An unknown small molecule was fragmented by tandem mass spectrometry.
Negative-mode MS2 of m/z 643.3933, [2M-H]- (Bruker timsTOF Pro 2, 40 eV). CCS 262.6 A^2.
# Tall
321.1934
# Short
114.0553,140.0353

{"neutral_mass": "322.2005", "precursor_ion": "C32H51N8O6-", "fragments": "321.1934 C16H25N4O3-", "formula": "C16H26N4O3", "rdbe": "6", "smiles": "CC(C)Cn1ncc(NC(=O)NC2CC(C(=O)O)C2)c1C(C)C", "name": "(1r,3r)-3-({[1-(2-methylpropyl)-5-(propan-2-yl)-1H-pyrazol-4-yl]carbamoyl}amino)cyclobutane-1-carboxylic acid"}
